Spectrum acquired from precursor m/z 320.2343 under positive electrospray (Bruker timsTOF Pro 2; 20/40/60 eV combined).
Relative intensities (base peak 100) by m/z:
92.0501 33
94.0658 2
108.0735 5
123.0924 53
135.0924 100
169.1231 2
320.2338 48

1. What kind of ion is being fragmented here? [M+H]+
2. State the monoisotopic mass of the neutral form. 319.2260
3. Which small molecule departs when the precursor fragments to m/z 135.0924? C10H19NO2
4. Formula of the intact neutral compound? C18H29N3O2
5. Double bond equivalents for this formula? 6
6. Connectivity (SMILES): CC(C)C1CC(CC(=O)NCc2cccnc2N(C)C)CCO1
